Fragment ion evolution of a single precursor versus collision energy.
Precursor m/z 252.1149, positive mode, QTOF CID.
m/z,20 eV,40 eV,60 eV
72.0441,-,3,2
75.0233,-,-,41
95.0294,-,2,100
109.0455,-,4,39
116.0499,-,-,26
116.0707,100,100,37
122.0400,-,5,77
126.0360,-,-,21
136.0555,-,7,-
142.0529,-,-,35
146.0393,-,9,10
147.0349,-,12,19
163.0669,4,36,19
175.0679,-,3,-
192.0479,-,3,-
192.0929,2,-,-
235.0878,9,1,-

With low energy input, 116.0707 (C5H10NO2+) is the prominent product ion; with high energy input, 95.0294 (C6H4F+) is.
How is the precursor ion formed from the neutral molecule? [M+H]+
MS2 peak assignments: 163.0669 C9H8FN2+; 147.0349 C8H4FN2+; 146.0393 C9H5FN+; 142.0529 C9H6N2+; 122.0400 C7H5FN+; 116.0707 C5H10NO2+; 116.0499 C8H6N+; 109.0455 C7H6F+
Which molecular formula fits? C12H14FN3O2
Structure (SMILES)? COCC(=O)NCCNc1cccc(F)c1C#N
